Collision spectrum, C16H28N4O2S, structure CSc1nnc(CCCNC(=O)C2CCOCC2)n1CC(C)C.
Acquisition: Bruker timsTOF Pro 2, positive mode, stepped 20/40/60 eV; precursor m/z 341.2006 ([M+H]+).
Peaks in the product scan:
341.202, 100.0% <C16H29N4O2S+>
156.060, 84.0% <C6H10N3S+>
212.122, 24.2% <C10H18N3S+>
229.149, 18.2% <C10H21N4S+>
173.086, 6.5% <C6H13N4S+>
158.056, 4.5%
85.065, 4.3% <C5H9O+>
141.036, 3.7%
285.139, 3.1% <C12H21N4O2S+>
Collision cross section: 188.0
